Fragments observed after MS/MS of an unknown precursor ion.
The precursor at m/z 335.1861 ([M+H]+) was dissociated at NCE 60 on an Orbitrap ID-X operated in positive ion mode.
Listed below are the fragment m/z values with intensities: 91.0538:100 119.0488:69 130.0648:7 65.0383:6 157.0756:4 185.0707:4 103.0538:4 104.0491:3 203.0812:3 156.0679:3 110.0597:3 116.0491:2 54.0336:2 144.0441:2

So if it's [M+H]+, the molecule itself is 335.1861 - 1.0073 = 334.1788 Da.
Entry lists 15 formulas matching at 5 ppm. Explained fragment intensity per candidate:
C10H20F2N10O -0.4 ppm, 91%
C20H22N4O -1.6 ppm, 99%
C19H26O5 +2.4 ppm, 84%
Since C20H22N4O explains more fragment intensity than any rival, it was chosen (-1.6 ppm, RDBE 12).
Main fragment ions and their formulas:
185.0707 C11H9N2O+, loss of C9H14N2
157.0756 C10H9N2+, loss of C10H14N2O
130.0648 C9H8N+, loss of C11H15N3O
119.0488 C8H7O+, loss of C12H16N4
103.0538 C8H7+, loss of C12H16N4O
91.0538 C7H7+, loss of C13H16N4O; benzyl/tropylium
Match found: C20H22N4O / CC(C)N(Cc1ccccn1)C(=O)c1cccc(Cn2ccnc2)c1
